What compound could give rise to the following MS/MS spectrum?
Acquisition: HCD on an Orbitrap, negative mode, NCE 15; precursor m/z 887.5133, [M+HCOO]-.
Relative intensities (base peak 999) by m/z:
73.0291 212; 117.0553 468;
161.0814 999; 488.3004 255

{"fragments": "488.3004 C28H42NO6-, 161.0814 C7H13O4-, 117.0553 C5H9O3-, 73.0291 C3H5O2-", "formula": "C43H74N2O14", "rdbe": "8", "class": "Carbohydrates and carbohydrate conjugates", "groups": "lactone; aldehyde; alcohol; methoxy; tertiary amine; glycoside", "smiles": "COC1C(O)CC(=O)OC(C)CC=CC=CC(OC2CCC(N(C)C)C(C)O2)C(C)CC(CC=O)C1OC1OC(C)C(OC2CC(C)(O)C(O)C(C)O2)C(N(C)C)C1O", "name": "Spiramycin"}
